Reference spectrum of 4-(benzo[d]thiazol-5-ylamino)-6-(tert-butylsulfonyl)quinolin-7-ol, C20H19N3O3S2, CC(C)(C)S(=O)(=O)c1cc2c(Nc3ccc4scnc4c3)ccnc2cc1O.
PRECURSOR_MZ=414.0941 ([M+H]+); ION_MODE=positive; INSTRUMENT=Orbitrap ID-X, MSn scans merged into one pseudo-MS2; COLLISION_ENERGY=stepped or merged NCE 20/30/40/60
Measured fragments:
(414.094, 63)
(358.031, 22)
(340.021, 100)
(323.018, 3)
(322.010, 5)
(312.026, 6)
(296.031, 3)
(294.016, 17)
(292.054, 45)
(291.046, 5)
(276.059, 8)
(264.059, 3)
(263.051, 20)
(262.043, 2)
(260.082, 3)
(259.074, 4)
